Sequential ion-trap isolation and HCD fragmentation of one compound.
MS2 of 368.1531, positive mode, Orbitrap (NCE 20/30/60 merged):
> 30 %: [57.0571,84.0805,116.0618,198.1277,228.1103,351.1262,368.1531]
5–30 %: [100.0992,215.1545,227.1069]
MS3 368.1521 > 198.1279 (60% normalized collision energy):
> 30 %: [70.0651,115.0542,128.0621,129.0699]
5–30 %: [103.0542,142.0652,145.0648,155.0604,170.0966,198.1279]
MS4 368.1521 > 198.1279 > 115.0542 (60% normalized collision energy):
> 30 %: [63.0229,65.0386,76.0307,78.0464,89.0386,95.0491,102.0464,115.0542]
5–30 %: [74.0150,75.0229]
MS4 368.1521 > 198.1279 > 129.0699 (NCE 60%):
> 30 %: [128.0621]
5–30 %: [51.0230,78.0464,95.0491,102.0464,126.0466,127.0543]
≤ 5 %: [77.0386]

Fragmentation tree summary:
C21H23ClN3O+ -(C7H7ClN2O)-> C14H16N+ -(C5H9N)-> C9H7+
C21H23ClN3O+ -(C7H7ClN2O)-> C14H16N+ -(C4H7N)-> C10H9+
Q: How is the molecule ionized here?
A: [M+H]+
Q: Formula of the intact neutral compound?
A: C21H22ClN3O
Q: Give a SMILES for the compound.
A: c1(C#N)ccc(OC2c3ccccc3CC2N2CCCC(N)C2)c(Cl)c1
